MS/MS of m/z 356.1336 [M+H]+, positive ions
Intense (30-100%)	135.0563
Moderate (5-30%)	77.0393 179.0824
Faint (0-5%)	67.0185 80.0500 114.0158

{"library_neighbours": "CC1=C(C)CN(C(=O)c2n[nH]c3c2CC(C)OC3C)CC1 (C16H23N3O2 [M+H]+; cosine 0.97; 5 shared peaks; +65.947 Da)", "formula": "C15H16F3N5O2", "precursor_ion": "C15H17F3N5O2+", "fragments": "179.0824 C9H11N2O2+", "smiles": "CC1Cc2c(C(=O)NCc3nccc(C(F)(F)F)n3)n[nH]c2C(C)O1", "instrument": "Bruker timsTOF Pro 2", "collision_energy": "60 eV", "ccs": "178.8"}
